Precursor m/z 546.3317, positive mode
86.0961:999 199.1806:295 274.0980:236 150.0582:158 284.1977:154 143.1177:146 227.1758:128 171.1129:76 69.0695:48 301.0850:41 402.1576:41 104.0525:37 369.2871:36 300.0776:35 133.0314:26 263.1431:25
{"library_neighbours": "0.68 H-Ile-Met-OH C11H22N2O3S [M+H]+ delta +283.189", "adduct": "[M+H]+", "neutral_mass": "545.3247", "candidate_formulas": "C25H47N5O6S (-0.5 ppm), C34H44FN3S (+0.8 ppm), C24H53FN3O3PS2 (-1.1 ppm), C21H40F5N9O2 (+3.5 ppm); 82 CHNOPSFCl formulas within 5 ppm", "formula": "C25H47N5O6S", "precursor_ion": "C25H48N5O6S+", "diagnostic_ions": "86.0961 = leucine/isoleucine immonium", "groups": "carboxylic acid, amide, primary amine, thioether", "smiles": "CCC(C)C(N)C(=O)NC(C(=O)NCC(=O)NC(CC(C)C)C(=O)NC(CCSC)C(=O)O)C(C)CC", "instrument": "Orbitrap ID-X", "collision_energy": "stepped or merged NCE 20/30/60"}
